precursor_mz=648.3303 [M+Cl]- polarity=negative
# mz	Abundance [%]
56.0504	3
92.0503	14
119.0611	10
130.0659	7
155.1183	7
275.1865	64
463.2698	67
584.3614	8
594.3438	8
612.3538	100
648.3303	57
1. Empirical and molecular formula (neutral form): C36H47N5O4
2. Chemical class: Organic acids and derivatives > Carboxylic acids and derivatives > Amino acids, peptides, and analogues
3. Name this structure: indinavir
4. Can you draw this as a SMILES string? CC(C)(C)NC(=O)C1CN(Cc2cccnc2)CCN1CC(O)CC(Cc1ccccc1)C(=O)NC1c2ccccc2CC1O
5. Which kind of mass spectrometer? Orbitrap ID-X, MSn scans merged into one pseudo-MS2
6. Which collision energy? merged NCE 20/30/40/60
